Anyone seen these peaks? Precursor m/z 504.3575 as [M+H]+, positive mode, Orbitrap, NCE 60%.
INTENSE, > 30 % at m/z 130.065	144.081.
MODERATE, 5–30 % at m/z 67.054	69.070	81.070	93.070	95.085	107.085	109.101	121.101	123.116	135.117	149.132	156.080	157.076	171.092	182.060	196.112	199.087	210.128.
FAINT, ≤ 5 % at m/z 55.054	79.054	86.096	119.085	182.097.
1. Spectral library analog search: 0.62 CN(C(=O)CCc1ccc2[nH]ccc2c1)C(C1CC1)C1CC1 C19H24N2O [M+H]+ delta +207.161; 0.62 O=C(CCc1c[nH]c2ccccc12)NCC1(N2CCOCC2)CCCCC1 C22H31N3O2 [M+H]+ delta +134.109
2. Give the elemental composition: C32H45N3O2
3. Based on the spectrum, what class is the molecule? Indoles and derivatives / Pyrroloindoles
4. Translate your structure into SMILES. CC(C)CC1NC(=O)C2CC34CC5C6(C)CCCC(C)(C)C6CCC5(C)N(c5ccccc53)C4N2C1=O
